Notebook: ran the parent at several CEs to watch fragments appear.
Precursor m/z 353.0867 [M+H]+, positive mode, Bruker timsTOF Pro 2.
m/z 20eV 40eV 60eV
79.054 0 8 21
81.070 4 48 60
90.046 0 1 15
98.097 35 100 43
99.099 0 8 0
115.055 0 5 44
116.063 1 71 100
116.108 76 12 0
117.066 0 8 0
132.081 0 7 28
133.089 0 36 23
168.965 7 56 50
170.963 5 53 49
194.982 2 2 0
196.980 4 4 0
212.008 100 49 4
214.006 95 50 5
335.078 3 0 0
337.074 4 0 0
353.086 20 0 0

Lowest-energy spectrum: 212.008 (C9H11BrN+) on top. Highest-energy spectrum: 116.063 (C9H8+) on top.
Assigned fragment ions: 212.008 C9H11BrN+, 168.965 C7H6Br+, 133.089 C9H11N+, 132.081 C9H10N+, 116.108 C6H14NO+, 116.063 C9H8+, 115.055 C9H7+, 98.097 C6H12N+
Best-fit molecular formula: C16H21BrN2O2
Give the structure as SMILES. O=C(NC1CCCCC1O)NC1CC1c1ccc(Br)cc1
